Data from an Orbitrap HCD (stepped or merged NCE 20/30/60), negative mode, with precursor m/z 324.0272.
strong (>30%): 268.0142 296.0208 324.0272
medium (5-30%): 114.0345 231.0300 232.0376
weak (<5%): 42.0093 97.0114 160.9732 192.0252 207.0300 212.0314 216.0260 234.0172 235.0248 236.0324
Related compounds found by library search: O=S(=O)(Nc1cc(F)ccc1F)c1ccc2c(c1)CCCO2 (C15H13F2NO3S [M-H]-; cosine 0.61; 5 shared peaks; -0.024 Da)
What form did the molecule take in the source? [M-H]-
Formulas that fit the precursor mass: C16H11N3OS2 (+0.4 ppm), C13H7ClF3N5 (+0.8 ppm), C11H3F4N7O (+2.9 ppm), C13H4FN7O3 (-4.6 ppm); 43 CHNOPSFCl formulas within 5 ppm
So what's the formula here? C13H7ClF3N5
Which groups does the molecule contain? benzene ring, pyridine, trifluoromethyl, aryl chloride
Please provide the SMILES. FC(F)(F)c1cc(-c2cncc(-c3nn[nH]n3)c2)ccc1Cl
